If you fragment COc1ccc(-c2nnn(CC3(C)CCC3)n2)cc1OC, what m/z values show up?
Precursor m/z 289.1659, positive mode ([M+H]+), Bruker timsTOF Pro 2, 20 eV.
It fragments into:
strong (>30%): 207.0882
medium (5-30%): 138.0678 164.0708 179.0820
weak (<5%): 83.0861
